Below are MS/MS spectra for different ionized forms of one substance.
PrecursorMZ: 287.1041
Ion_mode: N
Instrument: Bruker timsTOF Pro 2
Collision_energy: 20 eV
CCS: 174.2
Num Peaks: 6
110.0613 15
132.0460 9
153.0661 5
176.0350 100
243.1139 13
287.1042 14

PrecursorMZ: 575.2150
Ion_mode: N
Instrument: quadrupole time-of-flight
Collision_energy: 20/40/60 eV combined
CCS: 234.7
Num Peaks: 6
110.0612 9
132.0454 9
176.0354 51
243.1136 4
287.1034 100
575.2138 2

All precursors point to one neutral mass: 288.1114 from 287.1041 as [M-H]-, 288.1111 from 575.2150 as [2M-H]-.
{"formula": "C15H16N2O4", "fragments": "from the [M-H]- precursor, 243.1139 C14H15N2O2-, 176.0350 C9H6NO3-, 153.0661 C7H9N2O2-, 132.0460 C8H6NO-, 110.0613 C6H8NO-", "smiles": "N#CC1(C(=O)NCc2cccc(C(=O)O)c2)CCOCC1"}
